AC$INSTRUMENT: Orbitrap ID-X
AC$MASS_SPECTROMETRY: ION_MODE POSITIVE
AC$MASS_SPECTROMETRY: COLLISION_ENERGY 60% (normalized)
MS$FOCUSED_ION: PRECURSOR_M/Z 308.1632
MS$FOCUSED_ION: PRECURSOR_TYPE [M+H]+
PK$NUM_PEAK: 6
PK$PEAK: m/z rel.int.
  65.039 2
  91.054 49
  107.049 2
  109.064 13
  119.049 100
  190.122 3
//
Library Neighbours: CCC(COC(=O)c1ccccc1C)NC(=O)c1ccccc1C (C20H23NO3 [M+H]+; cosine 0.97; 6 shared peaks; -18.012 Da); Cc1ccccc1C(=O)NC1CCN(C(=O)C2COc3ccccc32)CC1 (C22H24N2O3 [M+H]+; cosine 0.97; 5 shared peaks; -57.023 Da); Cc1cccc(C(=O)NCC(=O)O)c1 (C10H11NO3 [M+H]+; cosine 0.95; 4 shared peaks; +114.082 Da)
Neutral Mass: 307.1572
Candidate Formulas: C13H26FN3S2 (+2.3 ppm), C13H26NO5P (+3.5 ppm), C18H20F3N (+3.7 ppm), C20H21NO2 (-4.2 ppm); 13 CHNOPSFCl formulas within 5 ppm
Formula: C20H21NO2
